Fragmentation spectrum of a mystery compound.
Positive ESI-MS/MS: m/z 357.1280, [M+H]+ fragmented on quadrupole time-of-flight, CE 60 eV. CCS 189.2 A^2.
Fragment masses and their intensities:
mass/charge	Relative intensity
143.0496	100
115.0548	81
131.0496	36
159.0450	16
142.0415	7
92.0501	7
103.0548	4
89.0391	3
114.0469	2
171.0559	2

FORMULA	C19H20N2O3S
SMILES	CCCOc1ccc2cc(S(=O)(=O)NCc3ccccn3)ccc2c1
